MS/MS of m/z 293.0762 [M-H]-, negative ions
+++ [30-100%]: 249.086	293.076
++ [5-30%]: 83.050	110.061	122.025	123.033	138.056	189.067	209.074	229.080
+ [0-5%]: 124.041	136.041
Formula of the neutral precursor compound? C11H13F3N2O4. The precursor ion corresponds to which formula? C11H12F3N2O4-. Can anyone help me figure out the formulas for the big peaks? 249.086 C10H12F3N2O2-; 209.074 C10H10FN2O2-; 110.061 C6H8NO-. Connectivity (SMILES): O=C1C(NC(=O)C2(C(=O)O)CC2)CCN1CC(F)(F)F. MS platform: Bruker timsTOF Pro 2. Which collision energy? stepped 20/40/60 eV.
